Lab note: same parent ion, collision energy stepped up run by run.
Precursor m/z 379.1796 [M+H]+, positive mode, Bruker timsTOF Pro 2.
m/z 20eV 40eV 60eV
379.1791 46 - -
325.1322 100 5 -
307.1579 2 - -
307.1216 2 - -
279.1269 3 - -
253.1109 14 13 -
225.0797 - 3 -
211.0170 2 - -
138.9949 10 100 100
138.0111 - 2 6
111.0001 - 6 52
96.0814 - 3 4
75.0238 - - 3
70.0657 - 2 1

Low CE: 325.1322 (C16H22ClN2O3+) most intense. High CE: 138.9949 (C7H4ClO+) most intense.
FRAGMENTS	325.1322 C16H22ClN2O3+, 253.1109 C13H18ClN2O+, 138.9949 C7H4ClO+, 111.0001 C6H4Cl+
FORMULA	C20H27ClN2O3
NAME	4-chloro-N-{1-[2-(cyclopropylmethoxy)propanoyl]pyrrolidin-3-yl}-N-ethylbenzamide
SMILES	c1(Cl)ccc(C(=O)N(CC)C2CCN(C(=O)C(C)OCC3CC3)C2)cc1
